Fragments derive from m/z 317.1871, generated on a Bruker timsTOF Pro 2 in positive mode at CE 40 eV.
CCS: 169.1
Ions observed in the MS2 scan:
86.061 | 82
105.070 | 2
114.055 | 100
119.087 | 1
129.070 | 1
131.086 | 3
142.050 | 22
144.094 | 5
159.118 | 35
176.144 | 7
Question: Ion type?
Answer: [M+H]+
Question: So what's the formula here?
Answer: C18H24N2O3
Question: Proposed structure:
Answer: Cc1ccc(C)c(C2CCCN2C(=O)CN2CCOCC2=O)c1
